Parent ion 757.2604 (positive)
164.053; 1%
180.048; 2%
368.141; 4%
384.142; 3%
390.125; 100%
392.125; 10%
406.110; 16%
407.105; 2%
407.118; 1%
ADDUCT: [2M+Na]+
FORMULA: C20H21N3O2S
RDBE: 12
SMILES: CC(=O)N1CCc2cc(NC(=O)CN3CCSc4ccccc43)ccc21
NAME: N-(1-acetyl-2,3-dihydro-1H-indol-5-yl)-2-(3,4-dihydro-2H-1,4-benzothiazin-4-yl)acetamide
INSTRUMENT: Bruker timsTOF Pro 2
COLLISION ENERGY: stepped 20/40/60 eV
CCS: 265.6
